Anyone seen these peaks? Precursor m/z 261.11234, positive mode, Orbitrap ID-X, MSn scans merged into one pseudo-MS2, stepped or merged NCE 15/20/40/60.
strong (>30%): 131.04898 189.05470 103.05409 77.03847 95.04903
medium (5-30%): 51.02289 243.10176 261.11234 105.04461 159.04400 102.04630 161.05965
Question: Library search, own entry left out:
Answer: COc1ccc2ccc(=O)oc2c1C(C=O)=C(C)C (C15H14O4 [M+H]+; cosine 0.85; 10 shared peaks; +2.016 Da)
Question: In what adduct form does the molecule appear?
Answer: [M+H-H2O]+
Question: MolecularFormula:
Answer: C15H18O5
Question: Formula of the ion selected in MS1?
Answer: C15H17O4+
Question: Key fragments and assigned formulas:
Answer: 189.05470 C11H9O3+, 131.04898 C9H7O+, 103.05409 C8H7+
Question: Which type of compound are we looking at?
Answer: Phenylpropanoids and polyketides / Coumarins and derivatives
Question: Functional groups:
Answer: alcohol, methoxy, benzene ring
Question: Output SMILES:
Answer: COc1ccc2ccc(=O)oc2c1CC(O)C(C)(C)O
Question: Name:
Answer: Meranzin
Question: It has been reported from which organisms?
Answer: Murraya paniculata, Phebalium tuberculosum, Murraya gleniei, Phebalium filifolium and 4 more
